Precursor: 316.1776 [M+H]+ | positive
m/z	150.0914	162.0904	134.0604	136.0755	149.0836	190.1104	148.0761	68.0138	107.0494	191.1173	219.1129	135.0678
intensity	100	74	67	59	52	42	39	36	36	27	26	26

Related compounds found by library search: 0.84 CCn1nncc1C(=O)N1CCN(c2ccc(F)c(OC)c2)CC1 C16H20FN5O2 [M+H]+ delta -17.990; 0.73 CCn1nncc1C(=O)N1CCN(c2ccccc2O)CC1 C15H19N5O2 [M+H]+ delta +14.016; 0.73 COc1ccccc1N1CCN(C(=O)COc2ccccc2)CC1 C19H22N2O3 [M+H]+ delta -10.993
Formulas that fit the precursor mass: C16H21N5O2 (+2.5 ppm), C8H26ClN9S (-5.4 ppm), C11H21F4N5O (+6.7 ppm), C10H26ClN5O4 (+9.5 ppm); 23 CHNOPSFCl formulas within 10 ppm
Formula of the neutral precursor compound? C16H21N5O2
Formula, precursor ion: C16H22N5O2+
What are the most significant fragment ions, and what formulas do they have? 162.0904 C10H12NO+, 150.0914 C9H12NO+, 134.0604 C8H8NO+
Ring/double-bond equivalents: 9
Which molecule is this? 1-(1-ethyl-1H-1,2,3-triazole-5-carbonyl)-4-(3-methoxyphenyl)piperazine
Any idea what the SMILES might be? CCn1nncc1C(=O)N1CCN(c2cccc(OC)c2)CC1
Instrument: Bruker timsTOF Pro 2
Which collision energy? 40 eV
Collision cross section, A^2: 182.4
